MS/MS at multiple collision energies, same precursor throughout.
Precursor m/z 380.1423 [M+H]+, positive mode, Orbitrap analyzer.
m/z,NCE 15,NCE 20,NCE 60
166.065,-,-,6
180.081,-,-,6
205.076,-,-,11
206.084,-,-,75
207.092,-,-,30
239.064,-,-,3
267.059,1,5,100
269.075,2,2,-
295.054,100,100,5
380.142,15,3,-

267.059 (C15H11N2OS+) becomes the base peak at high energy, while 295.054 (C16H11N2O2S+) holds that role at low energy.
For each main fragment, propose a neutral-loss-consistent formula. 295.054 C16H11N2O2S+; 267.059 C15H11N2OS+; 205.076 C14H9N2+
What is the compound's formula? C21H21N3O2S
Translate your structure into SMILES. O=C(CSc1nccn(-c2cccc3ccccc23)c1=O)NC1CCCC1
